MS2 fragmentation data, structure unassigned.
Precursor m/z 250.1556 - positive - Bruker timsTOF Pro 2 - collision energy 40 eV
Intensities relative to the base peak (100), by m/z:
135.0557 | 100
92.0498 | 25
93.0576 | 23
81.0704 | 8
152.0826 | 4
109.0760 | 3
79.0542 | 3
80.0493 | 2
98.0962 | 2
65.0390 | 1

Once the [M+H]+ adduct is accounted for, M = 250.1556 - 1.0073 = 249.1483 Da.
With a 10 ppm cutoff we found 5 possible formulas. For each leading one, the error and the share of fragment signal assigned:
C13H19N3O2 +2.4 ppm, 100%
C11H24NO3P -4.2 ppm, 68%
C12H24ClNO2 -4.9 ppm, 62%
C8H20ClN7 +5.8 ppm, 66%
Fragment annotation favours C13H19N3O2, with a +2.4 ppm error and RDBE of 6.
The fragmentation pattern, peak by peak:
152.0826 C7H10N3O+, loss of C6H10O
135.0557 C7H7N2O+, loss of C6H13NO
93.0576 C6H7N+, loss of C7H13N2O2
92.0498 C6H6N+, loss of C7H14N2O2
81.0704 C6H9+, loss of C7H11N3O2
Hence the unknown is O=C(NCc1cccnc1)NC1(CO)CCCC1, corresponding to C13H19N3O2.
